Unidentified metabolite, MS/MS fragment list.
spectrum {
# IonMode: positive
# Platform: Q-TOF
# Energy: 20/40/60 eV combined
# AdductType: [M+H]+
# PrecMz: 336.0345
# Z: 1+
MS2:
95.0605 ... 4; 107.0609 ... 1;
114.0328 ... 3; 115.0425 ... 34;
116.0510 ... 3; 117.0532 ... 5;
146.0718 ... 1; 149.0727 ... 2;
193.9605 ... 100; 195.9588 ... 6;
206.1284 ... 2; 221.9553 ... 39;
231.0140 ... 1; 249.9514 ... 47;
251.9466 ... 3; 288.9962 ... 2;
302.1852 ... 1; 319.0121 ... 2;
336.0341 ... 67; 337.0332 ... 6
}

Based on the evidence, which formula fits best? C14H14BrN3O2. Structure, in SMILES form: NC1CCN(C(=O)c2cc(O)nc3ccc(Br)cc23)C1. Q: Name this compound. 4-[(3S)-3-aminopyrrolidine-1-carbonyl]-6-bromoquinolin-2-ol.
